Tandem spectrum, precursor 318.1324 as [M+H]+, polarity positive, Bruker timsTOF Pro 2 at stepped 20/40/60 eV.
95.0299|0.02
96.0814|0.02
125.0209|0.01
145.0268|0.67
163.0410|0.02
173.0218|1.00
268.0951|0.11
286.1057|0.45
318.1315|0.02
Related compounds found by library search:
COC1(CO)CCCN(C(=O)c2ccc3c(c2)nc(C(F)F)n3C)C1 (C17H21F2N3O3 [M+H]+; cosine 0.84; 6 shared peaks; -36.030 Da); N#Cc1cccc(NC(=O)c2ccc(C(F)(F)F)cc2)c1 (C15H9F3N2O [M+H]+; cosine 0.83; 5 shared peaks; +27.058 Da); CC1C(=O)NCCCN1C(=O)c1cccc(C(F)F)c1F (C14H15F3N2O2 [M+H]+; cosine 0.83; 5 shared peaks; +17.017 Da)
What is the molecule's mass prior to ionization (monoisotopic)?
317.1239
What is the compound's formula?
C15H18F3NO3
Product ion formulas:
286.1057 C14H15F3NO2+, 268.0951 C14H13F3NO+, 173.0218 C8H4F3O+, 145.0268 C7H4F3+
Which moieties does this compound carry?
amide; alcohol; methoxy; benzene ring; piperidine; trifluoromethyl
Structure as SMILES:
COC1(CO)CCN(C(=O)c2cccc(C(F)(F)F)c2)CC1
